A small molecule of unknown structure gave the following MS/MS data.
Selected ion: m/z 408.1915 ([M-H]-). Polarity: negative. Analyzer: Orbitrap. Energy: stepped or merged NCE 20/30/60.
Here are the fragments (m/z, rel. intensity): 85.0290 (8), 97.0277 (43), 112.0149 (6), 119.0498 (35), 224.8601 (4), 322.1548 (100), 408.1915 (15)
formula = C23H27N3O4
groups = carboxylic acid; benzene ring
smiles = Cc1ccc(Cn2nc(CCCc3ccc(OC(C)(C)C(=O)O)cc3)[nH]c2=O)cc1
